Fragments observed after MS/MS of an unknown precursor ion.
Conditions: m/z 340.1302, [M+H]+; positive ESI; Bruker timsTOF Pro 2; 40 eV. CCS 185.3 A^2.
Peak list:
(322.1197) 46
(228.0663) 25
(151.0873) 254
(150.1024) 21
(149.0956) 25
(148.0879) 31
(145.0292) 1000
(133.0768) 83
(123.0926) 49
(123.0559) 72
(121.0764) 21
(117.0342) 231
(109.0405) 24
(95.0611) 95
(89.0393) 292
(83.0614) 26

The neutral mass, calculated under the [M+H]+ assumption, is 340.1302 - 1.0073 = 339.1229 Da.
Within 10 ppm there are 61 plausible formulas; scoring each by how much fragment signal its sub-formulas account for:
C11H17N9O2S +1.0 ppm, 100%
C18H17N3O4 +3.0 ppm, 100%
C13H18ClN7O2 +5.5 ppm, 100%
Tied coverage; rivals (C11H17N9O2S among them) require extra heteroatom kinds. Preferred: C18H17N3O4, +3.0 ppm, RDBE 12.
Main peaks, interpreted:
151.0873 C8H11N2O+, loss of C10H7NO3
145.0292 C9H5O2+, loss of C9H13N3O2
133.0768 C8H9N2+, loss of C10H9NO4
123.0926 C7H11N2+, loss of C11H7NO4
123.0559 C6H7N2O+, loss of C12H11NO3
117.0342 C8H5O+, loss of C10H13N3O3
95.0611 C5H7N2+, loss of C13H11NO4
It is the C18H17N3O4 compound drawn as Cn1nccc1C1OCCC1NC(=O)c1cc2ccccc2c(=O)o1.
Caveat: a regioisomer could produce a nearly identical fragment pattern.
